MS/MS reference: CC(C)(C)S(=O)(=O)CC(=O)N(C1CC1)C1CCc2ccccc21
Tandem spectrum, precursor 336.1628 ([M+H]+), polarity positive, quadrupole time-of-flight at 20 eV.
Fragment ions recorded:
strong (>30%): 100.077 [C5H10NO+] 117.071 [C9H9+] 164.038 [C5H10NO3S+]
medium (5-30%): 220.101 [C9H18NO3S+]
weak (<5%): 146.027 [C5H8NO2S+]
Collision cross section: 178.1
